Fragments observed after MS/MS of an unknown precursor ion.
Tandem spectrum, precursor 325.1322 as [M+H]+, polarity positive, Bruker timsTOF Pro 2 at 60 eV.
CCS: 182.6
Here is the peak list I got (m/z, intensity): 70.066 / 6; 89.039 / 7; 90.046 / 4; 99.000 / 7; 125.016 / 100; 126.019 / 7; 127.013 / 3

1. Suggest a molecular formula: C16H21ClN2O3
2. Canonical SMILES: CCN(CC(=O)O)C1CC(NC(=O)Cc2ccccc2Cl)C1
